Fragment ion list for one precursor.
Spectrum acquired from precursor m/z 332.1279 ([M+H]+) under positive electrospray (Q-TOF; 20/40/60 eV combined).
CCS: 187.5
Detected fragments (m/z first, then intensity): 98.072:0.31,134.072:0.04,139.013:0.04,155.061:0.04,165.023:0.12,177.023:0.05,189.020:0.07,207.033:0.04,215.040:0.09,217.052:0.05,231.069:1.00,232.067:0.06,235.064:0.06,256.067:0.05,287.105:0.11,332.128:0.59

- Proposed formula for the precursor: C16H19ClN5O+
- Formula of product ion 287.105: C15H16ClN4+
- Based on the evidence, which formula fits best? C16H18ClN5O
- rdbe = 10
- Enter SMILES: Cn1cnnc1CC1(O)CCCN(c2ccc(C#N)c(Cl)c2)C1
